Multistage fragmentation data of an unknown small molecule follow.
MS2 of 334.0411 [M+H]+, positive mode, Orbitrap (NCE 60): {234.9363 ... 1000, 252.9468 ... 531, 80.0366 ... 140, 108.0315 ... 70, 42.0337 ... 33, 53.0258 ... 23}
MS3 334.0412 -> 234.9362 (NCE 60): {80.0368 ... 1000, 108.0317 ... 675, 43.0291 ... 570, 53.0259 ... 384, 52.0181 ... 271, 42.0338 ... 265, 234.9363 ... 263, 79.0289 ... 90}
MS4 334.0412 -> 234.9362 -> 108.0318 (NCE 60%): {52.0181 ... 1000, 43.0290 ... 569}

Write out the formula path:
C11H17IN3O+ -(C6H13N)-> C5H4IN2O+ -(I)-> C5H4N2O+
Q: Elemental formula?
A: C11H16IN3O
Q: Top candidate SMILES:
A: CC1CCCCN1C(=O)c1nn(C)cc1I
